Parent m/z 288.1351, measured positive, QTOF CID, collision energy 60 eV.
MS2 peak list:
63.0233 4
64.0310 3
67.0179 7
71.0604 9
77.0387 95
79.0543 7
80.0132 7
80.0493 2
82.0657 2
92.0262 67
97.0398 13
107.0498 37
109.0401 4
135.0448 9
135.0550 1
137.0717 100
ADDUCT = [M+H]+
FORMULA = C15H17N3O3
SMILES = COc1cccc(C(=O)NCc2cc3n(n2)CCCO3)c1
